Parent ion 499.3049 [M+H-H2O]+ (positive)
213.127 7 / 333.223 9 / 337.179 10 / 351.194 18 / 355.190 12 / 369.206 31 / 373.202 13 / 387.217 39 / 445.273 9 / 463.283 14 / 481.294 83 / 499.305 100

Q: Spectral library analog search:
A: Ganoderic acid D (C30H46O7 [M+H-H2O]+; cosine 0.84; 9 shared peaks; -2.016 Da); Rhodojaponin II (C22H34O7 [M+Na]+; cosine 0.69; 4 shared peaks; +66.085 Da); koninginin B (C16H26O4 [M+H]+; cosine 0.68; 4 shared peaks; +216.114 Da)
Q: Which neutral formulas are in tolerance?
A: C30H44O7 (-1.0 ppm), C20H46Cl2N8O3 (+2.3 ppm), C27H44N6S2 (+2.5 ppm); 78 CHNOPSFCl formulas within 5 ppm
Q: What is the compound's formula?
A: C30H44O7
Q: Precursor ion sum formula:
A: C30H43O6+
Q: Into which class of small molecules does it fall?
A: Lipids and lipid-like molecules > Prenol lipids
Q: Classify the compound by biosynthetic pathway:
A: Terpenoids; Triterpenoids; Lanostane, Tirucallane and Euphane triterpenoids
Q: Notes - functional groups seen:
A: carboxylic acid, ketone, alcohol, steroid-type tetracycle
Q: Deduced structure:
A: CC(CC(=O)CC(C)C1CC(=O)C2(C)C3=C(C(=O)CC12C)C1(C)CCC(O)C(C)(C)C1CC3O)C(=O)O
Q: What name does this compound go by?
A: Ganoderic acid B
Q: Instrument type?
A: Orbitrap ID-X
Q: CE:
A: NCE 20%
